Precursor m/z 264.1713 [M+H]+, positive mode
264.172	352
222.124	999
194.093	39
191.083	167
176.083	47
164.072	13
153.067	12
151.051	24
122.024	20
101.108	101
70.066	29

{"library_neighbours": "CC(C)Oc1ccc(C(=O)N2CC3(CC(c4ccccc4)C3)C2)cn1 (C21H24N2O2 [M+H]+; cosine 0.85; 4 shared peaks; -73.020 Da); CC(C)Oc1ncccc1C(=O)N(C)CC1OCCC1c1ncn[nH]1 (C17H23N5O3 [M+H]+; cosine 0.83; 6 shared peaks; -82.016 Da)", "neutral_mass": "263.1634", "formula": "C14H21N3O2", "fragments": "222.124 C11H16N3O2+, 194.093 C9H12N3O2+, 191.083 C10H11N2O2+, 176.083 C9H10N3O+, 101.108 C5H13N2+", "rdbe": "6", "smiles": "c1cnc(C(=O)N(C)C2CCNC2)c(OC(C)C)c1", "name": "N-methyl-3-(propan-2-yloxy)-N-(pyrrolidin-3-yl)pyridine-2-carboxamide", "instrument": "Bruker timsTOF Pro 2", "collision_energy": "20 eV", "ccs": "163.3"}
